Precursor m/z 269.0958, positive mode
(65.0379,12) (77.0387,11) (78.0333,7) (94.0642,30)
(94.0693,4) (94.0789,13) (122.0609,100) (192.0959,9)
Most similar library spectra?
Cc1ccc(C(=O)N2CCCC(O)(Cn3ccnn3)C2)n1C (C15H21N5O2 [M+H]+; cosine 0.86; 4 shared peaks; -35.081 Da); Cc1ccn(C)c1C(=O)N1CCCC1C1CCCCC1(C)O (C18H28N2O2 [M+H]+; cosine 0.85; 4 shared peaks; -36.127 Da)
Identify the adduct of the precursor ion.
[M+H]+
Calculate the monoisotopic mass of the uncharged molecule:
268.0882
So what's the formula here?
C12H16N2O3S
Interpret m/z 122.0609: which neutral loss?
C5H9NO2S
Report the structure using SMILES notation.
n1(C)c(C)ccc1C(=O)NC1(C(=O)O)CCSC1
Instrument:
Bruker timsTOF Pro 2
Which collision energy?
60 eV
Collision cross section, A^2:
157.1
